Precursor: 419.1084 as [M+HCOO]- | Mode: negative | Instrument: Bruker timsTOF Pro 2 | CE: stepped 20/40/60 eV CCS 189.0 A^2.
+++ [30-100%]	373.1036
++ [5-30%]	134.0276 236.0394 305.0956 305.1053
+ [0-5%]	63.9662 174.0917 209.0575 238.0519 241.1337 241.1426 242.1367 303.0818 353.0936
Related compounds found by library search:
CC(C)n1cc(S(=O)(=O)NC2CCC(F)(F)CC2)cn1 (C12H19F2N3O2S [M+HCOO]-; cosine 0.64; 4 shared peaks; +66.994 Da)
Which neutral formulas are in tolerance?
C10H21F2N6O3PS (+0.1 ppm), C16H20F2N2O4S (-2.6 ppm), C14H19F5N2O2S (+3.9 ppm), C12H21F6O4P (+5.4 ppm); 137 CHNOPSFCl formulas within 10 ppm
Which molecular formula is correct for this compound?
C16H20F2N2O4S
Major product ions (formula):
373.1036 C16H19F2N2O4S-, 134.0276 C4H8NO2S-
Functional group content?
amide, sulfonamide, benzene ring, pyrrolidine
Canonical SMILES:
O=C(c1cccc(S(=O)(=O)NCC2CC2)c1)N1CCC(OC(F)F)C1
